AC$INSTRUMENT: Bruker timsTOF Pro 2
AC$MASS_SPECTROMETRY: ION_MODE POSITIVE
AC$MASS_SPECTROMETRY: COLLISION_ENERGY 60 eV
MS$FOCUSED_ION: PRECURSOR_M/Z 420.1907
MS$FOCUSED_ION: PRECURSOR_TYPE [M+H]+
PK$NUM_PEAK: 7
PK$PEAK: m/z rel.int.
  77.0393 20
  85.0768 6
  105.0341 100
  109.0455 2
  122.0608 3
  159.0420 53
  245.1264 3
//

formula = C22H24F3N3O2
smiles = c1ccccc1C(=O)NCCC(=O)N1CCN(Cc2cccc(C(F)(F)F)c2)CC1
